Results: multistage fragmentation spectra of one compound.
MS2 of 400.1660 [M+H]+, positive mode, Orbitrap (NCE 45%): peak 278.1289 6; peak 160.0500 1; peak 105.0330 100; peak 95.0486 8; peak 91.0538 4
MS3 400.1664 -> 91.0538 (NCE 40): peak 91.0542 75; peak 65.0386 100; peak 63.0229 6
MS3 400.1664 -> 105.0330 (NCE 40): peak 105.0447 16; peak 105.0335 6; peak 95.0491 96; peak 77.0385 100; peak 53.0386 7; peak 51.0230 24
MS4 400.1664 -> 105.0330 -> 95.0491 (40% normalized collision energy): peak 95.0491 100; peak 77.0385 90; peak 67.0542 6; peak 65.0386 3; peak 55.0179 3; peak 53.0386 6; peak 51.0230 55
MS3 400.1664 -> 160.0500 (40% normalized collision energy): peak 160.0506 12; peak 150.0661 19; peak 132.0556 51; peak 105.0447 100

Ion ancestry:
C24H22N3O3+ -(C17H15N3O3)-> C7H7+
C24H22N3O3+ -(C17H17N3O2)-> C7H5O+
C24H22N3O3+ -(C16H16O2)-> C8H6N3O+
{"formula": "C24H21N3O3", "class": "Benzimidazoles", "smiles": "O=C(O)c1ccc2c(c1)nc(NC(=O)c1ccccc1)n2CCCc1ccccc1"}
